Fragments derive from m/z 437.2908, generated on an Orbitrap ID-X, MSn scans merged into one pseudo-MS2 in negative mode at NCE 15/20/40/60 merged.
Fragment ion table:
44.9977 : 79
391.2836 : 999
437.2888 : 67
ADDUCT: [M+HCOO]-
FORMULA: C24H40O4
CLASS: Bile acids, alcohols and derivatives
NP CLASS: Terpenoids > Steroids > Cholane steroids
SMILES: CC(CCC(=O)O)C1CCC2C3C(O)CC4CC(O)CCC4(C)C3CCC12C
REPORTED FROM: Homo sapiens
